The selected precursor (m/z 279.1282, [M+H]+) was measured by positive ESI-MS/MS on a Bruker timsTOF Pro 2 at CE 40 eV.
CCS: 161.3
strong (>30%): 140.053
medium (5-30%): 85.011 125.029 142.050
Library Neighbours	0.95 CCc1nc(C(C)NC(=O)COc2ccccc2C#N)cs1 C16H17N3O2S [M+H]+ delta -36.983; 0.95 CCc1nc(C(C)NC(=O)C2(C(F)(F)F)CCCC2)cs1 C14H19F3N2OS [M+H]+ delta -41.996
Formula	C13H18N4OS
Smiles	CCc1nc(C(C)NCc2nc(C3CC3)no2)cs1
